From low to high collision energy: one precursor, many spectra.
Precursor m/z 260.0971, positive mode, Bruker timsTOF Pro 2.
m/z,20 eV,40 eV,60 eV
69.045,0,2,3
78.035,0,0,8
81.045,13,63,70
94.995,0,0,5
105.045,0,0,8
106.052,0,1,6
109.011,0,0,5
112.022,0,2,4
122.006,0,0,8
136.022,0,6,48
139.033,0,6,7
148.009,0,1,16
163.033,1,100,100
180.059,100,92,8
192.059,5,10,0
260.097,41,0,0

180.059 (C8H10N3S+) rules the low-energy spectrum, and 163.033 (C8H7N2S+) rules the high-energy one.
Question: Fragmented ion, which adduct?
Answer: [M+H]+
Question: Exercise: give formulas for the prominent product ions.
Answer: 192.059 C9H10N3S+, 180.059 C8H10N3S+, 163.033 C8H7N2S+, 148.009 C7H4N2S+, 81.045 C4H5N2+
Question: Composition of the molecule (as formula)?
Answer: C12H13N5S
Question: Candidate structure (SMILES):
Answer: n1cc[nH]c1CNc1nc(C)nc2scc(C)c12
Question: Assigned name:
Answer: N-[(1H-imidazol-2-yl)methyl]-2,5-dimethylthieno[2,3-d]pyrimidin-4-amine
